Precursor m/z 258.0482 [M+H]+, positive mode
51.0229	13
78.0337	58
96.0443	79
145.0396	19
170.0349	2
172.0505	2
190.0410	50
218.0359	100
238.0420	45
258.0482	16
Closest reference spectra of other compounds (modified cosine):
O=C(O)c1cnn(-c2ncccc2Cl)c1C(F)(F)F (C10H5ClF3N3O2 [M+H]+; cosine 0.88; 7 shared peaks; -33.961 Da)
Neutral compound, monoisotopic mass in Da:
257.0412
Candidate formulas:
C8H3N9O2 (-0.2 ppm), C10H6F3N3O2 (-1.1 ppm), C8H11N5OS2 (+1.6 ppm), C5H7ClF3N7 (+2.2 ppm), C12H10ClF2NO (-3.8 ppm); 14 CHNOPSFCl formulas within 5 ppm
Based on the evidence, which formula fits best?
C10H6F3N3O2
Structure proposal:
O=C(O)c1cnn(-c2ccccn2)c1C(F)(F)F
Instrument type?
Orbitrap ID-X, MSn scans merged into one pseudo-MS2
CE:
stepped or merged NCE 20/30/40/60
